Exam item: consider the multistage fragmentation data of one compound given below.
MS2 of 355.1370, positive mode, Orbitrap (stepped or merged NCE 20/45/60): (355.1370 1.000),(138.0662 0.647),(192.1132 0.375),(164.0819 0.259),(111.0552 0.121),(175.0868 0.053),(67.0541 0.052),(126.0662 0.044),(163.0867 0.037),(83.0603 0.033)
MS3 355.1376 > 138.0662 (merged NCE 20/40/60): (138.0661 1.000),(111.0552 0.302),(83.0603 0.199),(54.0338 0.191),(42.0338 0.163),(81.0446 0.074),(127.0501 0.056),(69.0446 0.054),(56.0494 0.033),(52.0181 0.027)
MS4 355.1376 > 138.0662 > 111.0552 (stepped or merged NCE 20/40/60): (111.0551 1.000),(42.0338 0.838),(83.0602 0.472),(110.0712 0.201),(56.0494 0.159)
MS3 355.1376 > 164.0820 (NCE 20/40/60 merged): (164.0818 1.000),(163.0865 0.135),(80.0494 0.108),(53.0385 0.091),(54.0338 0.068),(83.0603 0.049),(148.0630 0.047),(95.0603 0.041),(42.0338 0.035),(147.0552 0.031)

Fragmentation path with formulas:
C16H18F3N4O2+ -(C10H10F3NO)-> C6H8N3O+ -(CHN)-> C5H7N2O+
C16H18F3N4O2+ -(C8H8F3NO)-> C8H10N3O+
Adduct: [M+H]+
Formula: C16H17F3N4O2
Smiles: Cn1ccnc(N2CCC(COc3cccc(C(F)(F)F)n3)C2)c1=O
